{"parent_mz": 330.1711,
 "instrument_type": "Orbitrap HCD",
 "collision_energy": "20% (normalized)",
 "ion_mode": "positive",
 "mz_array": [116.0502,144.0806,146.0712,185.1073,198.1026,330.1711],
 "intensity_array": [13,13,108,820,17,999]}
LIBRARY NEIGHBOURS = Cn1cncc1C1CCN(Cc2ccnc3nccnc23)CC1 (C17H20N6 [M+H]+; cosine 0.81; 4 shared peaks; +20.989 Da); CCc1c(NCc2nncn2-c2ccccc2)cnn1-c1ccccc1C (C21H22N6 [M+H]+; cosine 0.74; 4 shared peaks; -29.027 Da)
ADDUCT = [M+H]+
FORMULA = C20H19N5
SMILES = N#Cc1ccc(CN2CCCC2c2nc(-c3ccccc3)n[nH]2)cc1
